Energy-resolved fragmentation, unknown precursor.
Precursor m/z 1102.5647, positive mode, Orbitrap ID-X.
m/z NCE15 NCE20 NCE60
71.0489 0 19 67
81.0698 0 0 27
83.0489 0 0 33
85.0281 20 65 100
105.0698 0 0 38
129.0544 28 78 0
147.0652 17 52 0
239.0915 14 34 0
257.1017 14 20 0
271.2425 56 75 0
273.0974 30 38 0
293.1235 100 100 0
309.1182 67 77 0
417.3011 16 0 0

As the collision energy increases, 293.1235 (C12H21O8+) gives way to 85.0281 (C4H5O2+) as the dominant ion.
Adduct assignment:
[M+NH4]+
Anyone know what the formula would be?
C50H84O25
Assign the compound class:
Terpene glycosides
NPClassifier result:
Terpenoids > Sesquiterpenoids
What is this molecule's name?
Capsianoside ii
Best-matching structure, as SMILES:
C(O)C1OC(OC(C)(C=C)CCC=C(C)CCC=C(C)CCC=C(C)COC2OC(C)C(O)C(OC3OC(COC4OC(C)C(O)C(O)C4O)C(O)C(O)C3O)C2O)C(OC2OC(CO)C(O)C(O)C2O)C(O)C1O
Genus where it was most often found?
Capsicum
